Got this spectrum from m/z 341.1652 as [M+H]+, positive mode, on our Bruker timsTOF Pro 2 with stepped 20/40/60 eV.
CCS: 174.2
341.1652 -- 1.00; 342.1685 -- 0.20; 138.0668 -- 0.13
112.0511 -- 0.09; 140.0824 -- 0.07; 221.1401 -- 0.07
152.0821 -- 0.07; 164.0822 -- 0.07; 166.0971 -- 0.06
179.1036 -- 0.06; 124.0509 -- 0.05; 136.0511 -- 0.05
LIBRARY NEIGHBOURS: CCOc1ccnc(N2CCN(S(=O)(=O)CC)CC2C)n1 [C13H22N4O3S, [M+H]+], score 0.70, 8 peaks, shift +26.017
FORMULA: C15H24N4O3S
GROUPS: sulfonamide; pyrimidine
SMILES: C=C(C)CS(=O)(=O)N1CCCN(c2nccc(OCC)n2)CC1
